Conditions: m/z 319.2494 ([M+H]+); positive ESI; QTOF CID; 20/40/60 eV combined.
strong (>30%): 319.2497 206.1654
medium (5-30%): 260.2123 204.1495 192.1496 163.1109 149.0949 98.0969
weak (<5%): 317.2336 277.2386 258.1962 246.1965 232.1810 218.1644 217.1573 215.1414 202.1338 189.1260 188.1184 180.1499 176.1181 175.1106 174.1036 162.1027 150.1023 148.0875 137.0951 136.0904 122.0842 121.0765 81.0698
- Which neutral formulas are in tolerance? C18H30N4O (+0.5 ppm), C15H31FN4O2 (-3.1 ppm), C16H35N2O2P (-4.7 ppm), C17H34O5 (+4.7 ppm), C18H35FOS (+9.0 ppm); 8 CHNOPSFCl formulas within 10 ppm
- Neutral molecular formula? C18H30N4O
- Label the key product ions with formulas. 260.2123 C16H26N3+, 206.1654 C12H20N3+, 192.1496 C11H18N3+
- Propose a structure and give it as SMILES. CC(=O)NCC1CCCN(c2nc(C)c(CC(C)C)c(C)n2)C1
